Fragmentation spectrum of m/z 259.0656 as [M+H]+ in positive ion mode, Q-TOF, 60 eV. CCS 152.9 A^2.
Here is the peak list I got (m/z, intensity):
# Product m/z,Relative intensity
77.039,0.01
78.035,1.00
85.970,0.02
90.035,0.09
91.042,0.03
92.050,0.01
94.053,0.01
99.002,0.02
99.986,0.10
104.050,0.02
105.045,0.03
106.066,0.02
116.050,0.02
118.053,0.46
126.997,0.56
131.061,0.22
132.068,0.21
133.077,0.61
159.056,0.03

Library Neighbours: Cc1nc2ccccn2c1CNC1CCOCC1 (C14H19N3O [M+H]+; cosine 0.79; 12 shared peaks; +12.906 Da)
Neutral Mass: 258.0575
Formula: C12H10N4OS
Smiles: n1c(C)c(C(=O)Nc2nccs2)n2ccccc12
Name: 2-methyl-N-(1,3-thiazol-2-yl)imidazo[1,2-a]pyridine-3-carboxamide
